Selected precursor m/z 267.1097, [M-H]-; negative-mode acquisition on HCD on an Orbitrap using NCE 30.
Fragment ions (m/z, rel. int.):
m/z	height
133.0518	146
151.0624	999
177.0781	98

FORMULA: C11H16N4O4
SMILES: OCC1OC(n2cnc3c2NC=NCC3O)CC1O
NAME: pentostatin
